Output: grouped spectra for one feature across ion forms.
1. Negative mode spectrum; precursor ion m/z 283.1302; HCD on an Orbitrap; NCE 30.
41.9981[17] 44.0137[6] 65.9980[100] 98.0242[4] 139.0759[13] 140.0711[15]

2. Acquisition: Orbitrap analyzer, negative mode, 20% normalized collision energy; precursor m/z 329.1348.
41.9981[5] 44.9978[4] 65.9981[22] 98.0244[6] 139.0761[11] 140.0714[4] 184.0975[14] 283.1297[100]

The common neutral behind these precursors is 284.1375 from 283.1302 as [M-H]-; 284.1366 from 329.1348 as [M+HCOO]-.
FORMULA: C13H20N2O5
FRAGMENTS: from the [M-H]- precursor, 140.0711 C7H10NO2-; 139.0759 C8H11O2-; 65.9980 C3NO-; 44.0137 CH2NO-; 41.9981 CNO-
SMILES: COc1cc(C(=O)NC(CCO)C2CCOCC2)on1
